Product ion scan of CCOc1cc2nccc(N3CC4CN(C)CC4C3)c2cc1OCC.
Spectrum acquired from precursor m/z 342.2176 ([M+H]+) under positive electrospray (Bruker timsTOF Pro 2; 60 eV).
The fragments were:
+++ (over 30%): m/z 162.0561; 174.0563
++ (5 to 30%): m/z 161.0478; 189.0675; 190.0833; 201.0669 [C11H9N2O2+]; 215.0832 [C12H11N2O2+]; 229.0983 [C13H13N2O2+]
CCS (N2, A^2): 187.4
